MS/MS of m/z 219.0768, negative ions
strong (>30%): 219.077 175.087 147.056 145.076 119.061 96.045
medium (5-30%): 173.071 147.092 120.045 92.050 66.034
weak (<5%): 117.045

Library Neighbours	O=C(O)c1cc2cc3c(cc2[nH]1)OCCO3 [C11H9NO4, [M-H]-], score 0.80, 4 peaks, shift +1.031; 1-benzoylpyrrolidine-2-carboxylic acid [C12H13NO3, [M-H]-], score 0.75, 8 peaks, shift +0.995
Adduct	[M-H]-
Neutral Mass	220.0848
Candidate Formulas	C6H13ClN6O (+0.6 ppm), C6H12F4N2O2 (+2.7 ppm), C11H12N2O3 (-3.3 ppm), C11H15ClF2 (+4.7 ppm); 5 CHNOPSFCl formulas within 5 ppm
Formula	C11H12N2O3
Fragments	175.087 C10H11N2O-, 173.071 C10H9N2O-, 147.056 C8H7N2O-, 145.076 C9H9N2-, 120.045 C7H6NO-, 119.061 C7H7N2-, 96.045 C5H6NO-, 66.034 C4H4N-
Groups	carboxylic acid; amide; pyridine; pyrrolidine
Smiles	O=C(O)C1CCCN1C(=O)c1ccncc1
Instrument	Orbitrap ID-X
Collision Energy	NCE 20/30/60 merged
